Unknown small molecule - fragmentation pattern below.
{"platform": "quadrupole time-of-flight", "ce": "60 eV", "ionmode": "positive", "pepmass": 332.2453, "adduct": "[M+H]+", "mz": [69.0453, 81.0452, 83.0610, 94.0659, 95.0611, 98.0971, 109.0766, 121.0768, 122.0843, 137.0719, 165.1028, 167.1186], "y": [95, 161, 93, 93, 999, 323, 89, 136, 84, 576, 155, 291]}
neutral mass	331.2372
precursor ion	C18H30N5O+
fragments	167.1186 C9H15N2O+, 137.0719 C7H9N2O+, 98.0971 C6H12N+, 95.0611 C5H7N2+, 81.0452 C4H5N2+
formula	C18H29N5O
rdbe	7
groups	secondary amine, pyrazole
smiles	CC(C)C(Cn1cccn1)NCC1CCCOC1c1ccnn1C
